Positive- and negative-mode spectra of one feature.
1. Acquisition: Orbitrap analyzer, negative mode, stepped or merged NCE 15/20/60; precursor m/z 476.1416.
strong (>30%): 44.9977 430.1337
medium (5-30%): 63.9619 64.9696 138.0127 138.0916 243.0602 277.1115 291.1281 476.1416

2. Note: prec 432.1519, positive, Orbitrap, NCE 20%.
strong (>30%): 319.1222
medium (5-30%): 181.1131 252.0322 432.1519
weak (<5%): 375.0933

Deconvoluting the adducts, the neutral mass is 431.1434 from 476.1416 as [M+HCOO]-; 431.1446 from 432.1519 as [M+H]+.
Deduce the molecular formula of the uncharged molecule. C20H25N5O2S2. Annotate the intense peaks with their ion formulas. from the [M+HCOO]- precursor, 291.1281 C14H19N4OS-; 277.1115 C13H17N4OS-; 138.0916 C8H12NO-; 138.0127 C5H4N3S-. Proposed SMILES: O=C(CSc1ccc(N2CCCC(C(=O)NC3CC3)C2)nn1)NCc1cccs1. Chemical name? N-CYCLOPROPYL-1-{6-[({[(THIOPHEN-2-YL)METHYL]CARBAMOYL}METHYL)SULFANYL]PYRIDAZIN-3-YL}PIPERIDINE-3-CARBOXAMIDE.
